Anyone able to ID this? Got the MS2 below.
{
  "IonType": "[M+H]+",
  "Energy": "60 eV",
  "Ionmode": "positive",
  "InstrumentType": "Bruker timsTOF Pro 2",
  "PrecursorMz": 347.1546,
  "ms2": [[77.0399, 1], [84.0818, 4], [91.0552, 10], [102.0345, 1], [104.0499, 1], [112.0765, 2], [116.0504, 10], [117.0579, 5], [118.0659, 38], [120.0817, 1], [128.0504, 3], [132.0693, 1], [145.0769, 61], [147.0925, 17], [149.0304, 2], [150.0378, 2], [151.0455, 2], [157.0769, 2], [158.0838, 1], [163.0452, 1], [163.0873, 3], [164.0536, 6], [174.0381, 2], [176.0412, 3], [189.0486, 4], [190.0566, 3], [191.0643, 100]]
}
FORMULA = C17H22N4O2S
SMILES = Cc1nc(SCC(=O)N2CCCC(C(N)=O)C2)c(C#N)c(C)c1C
NAME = 1-{2-[(3-cyano-4,5,6-trimethylpyridin-2-yl)sulfanyl]acetyl}piperidine-3-carboxamide
